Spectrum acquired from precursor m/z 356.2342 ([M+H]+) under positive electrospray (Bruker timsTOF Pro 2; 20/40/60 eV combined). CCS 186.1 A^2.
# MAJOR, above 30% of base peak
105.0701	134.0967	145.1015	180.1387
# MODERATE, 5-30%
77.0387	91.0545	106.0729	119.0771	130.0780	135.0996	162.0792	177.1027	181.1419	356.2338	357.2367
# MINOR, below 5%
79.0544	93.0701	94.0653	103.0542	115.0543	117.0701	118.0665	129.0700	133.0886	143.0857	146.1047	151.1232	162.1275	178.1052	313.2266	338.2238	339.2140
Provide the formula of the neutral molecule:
C21H29N3O2
Please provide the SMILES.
Cc1ccc(CC(CO)CNC(=O)NCc2cccc(N(C)C)c2)cc1
